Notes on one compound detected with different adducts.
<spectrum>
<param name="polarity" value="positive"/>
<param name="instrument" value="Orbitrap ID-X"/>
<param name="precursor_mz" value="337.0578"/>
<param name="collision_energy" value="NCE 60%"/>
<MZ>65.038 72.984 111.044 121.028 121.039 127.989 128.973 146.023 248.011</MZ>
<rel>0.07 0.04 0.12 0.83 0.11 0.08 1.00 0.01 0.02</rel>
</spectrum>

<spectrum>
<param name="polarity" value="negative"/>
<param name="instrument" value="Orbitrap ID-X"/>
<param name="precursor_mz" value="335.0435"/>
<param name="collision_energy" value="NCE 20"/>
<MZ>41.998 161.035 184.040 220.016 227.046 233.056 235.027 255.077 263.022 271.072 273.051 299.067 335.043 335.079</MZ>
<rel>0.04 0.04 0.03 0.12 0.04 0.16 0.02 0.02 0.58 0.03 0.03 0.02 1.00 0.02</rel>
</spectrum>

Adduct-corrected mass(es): 336.0505 from 337.0578 as [M+H]+, 336.0508 from 335.0435 as [M-H]-.
Q: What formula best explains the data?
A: C15H13ClN2O5
Q: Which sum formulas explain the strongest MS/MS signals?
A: from the [M-H]- precursor, 263.022 C12H8ClN2O3-, 233.056 C11H9N2O4-, 227.046 C12H7N2O3-, 220.016 C11H7ClNO2-, 161.035 C8H5N2O2-
Q: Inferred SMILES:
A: O=C(O)CCNC(=O)c1ccc(NC(=O)c2ccc(Cl)o2)cc1
Q: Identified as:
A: 3-{[4-(5-chlorofuran-2-amido)phenyl]formamido}propanoic acid
